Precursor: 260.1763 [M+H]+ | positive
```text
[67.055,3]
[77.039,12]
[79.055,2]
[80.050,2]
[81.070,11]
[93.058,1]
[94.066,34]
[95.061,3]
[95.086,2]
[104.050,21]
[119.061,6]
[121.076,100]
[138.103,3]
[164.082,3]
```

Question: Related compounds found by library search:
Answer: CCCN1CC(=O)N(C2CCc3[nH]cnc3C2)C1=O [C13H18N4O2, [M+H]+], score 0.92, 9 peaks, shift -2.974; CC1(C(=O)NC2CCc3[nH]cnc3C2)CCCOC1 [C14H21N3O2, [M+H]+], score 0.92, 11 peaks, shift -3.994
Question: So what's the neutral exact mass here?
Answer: 259.1685
Question: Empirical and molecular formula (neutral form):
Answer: C15H21N3O
Question: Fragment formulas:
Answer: 164.082 C8H10N3O+, 121.076 C7H9N2+, 119.061 C7H7N2+, 104.050 C7H6N+, 94.066 C6H8N+, 81.070 C6H9+, 77.039 C6H5+
Question: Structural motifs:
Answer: amide, imidazole
Question: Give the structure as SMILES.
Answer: O=C(CC1CCC2CC12)NC1CCc2[nH]cnc2C1
Question: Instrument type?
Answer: Bruker timsTOF Pro 2
Question: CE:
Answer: 40 eV
Question: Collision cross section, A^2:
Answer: 169.2
